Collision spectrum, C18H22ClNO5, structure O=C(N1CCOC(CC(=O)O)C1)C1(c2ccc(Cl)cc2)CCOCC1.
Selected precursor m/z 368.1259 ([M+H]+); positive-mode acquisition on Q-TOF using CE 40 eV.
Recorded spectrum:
DOMINANT (30-100%): 195.0570 [C11H12ClO+] 165.0478 [C10H10Cl+] 151.0332 [C9H8Cl+] 139.0317 [C8H8Cl+] 125.0164 [C7H6Cl+]
INTERMEDIATE (5-30%): 177.0477 [C11H10Cl+] 137.0162 [C8H6Cl+] 130.0781 [C10H10+]
CCS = 181.7
